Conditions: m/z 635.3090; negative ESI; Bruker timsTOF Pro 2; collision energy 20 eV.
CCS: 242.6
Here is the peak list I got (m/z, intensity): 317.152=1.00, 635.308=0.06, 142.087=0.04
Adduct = [2M-H]-
Formula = C17H22N2O4
Smiles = CC(=O)Nc1ccc(CC(=O)N2CC(C(=O)O)CCC2C)cc1
